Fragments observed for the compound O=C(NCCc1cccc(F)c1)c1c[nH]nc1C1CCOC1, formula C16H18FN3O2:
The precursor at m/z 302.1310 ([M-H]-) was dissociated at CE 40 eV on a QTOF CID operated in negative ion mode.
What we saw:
107.062 100
109.046 5
137.072 60
150.067 8
162.067 9
180.077 16
302.132 3
